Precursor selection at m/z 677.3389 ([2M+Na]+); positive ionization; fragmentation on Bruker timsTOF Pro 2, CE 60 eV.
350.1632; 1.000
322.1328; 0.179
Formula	C19H22FN3O
Fragments	322.1328 C17H18FN3NaO+
Smiles	O=C(N1CCCC1Cn1cccn1)C1(c2cccc(F)c2)CCC1
